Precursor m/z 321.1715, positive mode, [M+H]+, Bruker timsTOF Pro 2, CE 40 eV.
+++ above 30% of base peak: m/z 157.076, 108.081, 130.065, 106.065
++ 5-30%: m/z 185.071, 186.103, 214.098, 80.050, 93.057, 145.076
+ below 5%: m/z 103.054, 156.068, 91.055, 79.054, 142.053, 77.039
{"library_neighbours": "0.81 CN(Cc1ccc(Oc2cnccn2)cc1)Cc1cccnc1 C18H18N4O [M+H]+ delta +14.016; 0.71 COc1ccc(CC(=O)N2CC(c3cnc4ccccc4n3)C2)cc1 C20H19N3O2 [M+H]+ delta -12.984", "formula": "C19H20N4O", "smiles": "CC(c1cccnc1)N(C)Cc1ccc(Oc2cnccn2)cc1", "name": "methyl({[4-(pyrazin-2-yloxy)phenyl]methyl})[1-(pyridin-3-yl)ethyl]amine"}
